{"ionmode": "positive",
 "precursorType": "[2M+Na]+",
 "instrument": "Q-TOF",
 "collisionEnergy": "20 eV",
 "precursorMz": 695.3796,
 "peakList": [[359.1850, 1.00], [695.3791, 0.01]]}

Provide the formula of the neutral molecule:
C20H24N4O
